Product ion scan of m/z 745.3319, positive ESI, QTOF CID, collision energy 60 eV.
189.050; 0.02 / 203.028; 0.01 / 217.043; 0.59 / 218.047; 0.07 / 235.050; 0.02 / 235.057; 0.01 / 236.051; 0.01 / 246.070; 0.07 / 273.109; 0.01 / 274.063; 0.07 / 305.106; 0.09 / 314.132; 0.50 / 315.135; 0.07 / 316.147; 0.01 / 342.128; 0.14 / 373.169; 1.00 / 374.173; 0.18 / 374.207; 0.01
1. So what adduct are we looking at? [2M+H]+
2. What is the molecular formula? C19H24N4O2S
3. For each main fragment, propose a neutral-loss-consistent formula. 373.169 C19H25N4O2S+, 314.132 C17H20N3OS+, 246.070 C12H12N3OS+, 217.043 C11H9N2OS+
4. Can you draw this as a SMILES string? C=C(C)CCN(CC(=O)NC)C(=O)c1cccc(-n2ccnc2SC)c1
